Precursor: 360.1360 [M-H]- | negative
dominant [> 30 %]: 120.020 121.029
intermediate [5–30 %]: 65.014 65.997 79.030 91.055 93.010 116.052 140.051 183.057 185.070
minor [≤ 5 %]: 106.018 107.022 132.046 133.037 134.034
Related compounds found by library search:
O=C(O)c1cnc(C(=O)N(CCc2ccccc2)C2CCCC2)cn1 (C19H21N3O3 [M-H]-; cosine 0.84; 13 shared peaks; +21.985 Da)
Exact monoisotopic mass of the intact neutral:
361.1426
Determine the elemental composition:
C21H19N3O3
What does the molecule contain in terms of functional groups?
carboxylic acid; amide; benzene ring
Any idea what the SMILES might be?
O=C(O)c1cnc(C(=O)N(CCc2ccccc2)Cc2ccccc2)cn1
Instrument:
Bruker timsTOF Pro 2
Energy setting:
60 eV
CCS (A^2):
197.0
